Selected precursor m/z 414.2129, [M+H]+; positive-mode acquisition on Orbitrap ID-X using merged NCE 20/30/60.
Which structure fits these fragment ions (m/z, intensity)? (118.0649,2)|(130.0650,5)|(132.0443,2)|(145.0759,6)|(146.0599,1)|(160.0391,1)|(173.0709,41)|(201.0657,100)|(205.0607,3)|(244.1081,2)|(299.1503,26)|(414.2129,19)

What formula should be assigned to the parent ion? C21H28N5O4+. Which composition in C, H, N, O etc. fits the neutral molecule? C21H27N5O4. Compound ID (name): 5-methyl-1-(4-{4-[2-(morpholin-4-yl)-2-oxoethyl]piperazine-1-carbonyl}phenyl)-2,3-dihydro-1H-imidazol-2-one. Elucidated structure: Cc1c[nH]c(=O)n1-c1ccc(C(=O)N2CCN(CC(=O)N3CCOCC3)CC2)cc1.
